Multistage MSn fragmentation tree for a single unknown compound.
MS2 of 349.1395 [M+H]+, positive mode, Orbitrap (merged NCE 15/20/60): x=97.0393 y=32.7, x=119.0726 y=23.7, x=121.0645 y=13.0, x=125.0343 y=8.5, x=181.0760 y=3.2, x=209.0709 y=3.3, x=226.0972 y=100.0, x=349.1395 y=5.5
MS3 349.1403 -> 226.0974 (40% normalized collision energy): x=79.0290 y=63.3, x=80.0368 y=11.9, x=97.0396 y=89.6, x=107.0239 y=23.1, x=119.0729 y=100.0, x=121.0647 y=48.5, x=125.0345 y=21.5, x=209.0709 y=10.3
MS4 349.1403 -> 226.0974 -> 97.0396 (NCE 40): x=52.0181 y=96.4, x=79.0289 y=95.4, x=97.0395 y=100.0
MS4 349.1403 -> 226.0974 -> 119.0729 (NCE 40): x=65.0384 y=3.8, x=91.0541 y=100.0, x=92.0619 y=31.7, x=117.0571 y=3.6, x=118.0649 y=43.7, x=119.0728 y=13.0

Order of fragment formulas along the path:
C18H17N6O2+ -(C5H5N3O)-> C13H12N3O+ -(C5H3N2O)-> C8H9N+
Question: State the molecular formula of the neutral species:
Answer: C18H16N6O2
Question: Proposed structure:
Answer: O=C(NCc1cccc(CNC(=O)c2cnccn2)c1)c1cnccn1
